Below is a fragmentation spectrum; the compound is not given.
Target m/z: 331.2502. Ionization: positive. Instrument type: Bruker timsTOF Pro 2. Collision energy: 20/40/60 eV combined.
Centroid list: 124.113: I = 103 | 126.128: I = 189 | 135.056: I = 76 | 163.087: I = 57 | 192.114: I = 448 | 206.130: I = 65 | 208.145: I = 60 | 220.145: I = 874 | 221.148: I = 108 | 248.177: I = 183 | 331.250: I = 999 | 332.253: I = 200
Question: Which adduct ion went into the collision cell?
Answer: [M+H]+
Question: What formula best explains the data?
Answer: C19H30N4O
Question: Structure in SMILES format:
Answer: C1(N2CCCN(c3ccc(C(=O)NCCC)cn3)CC2)CCCC1
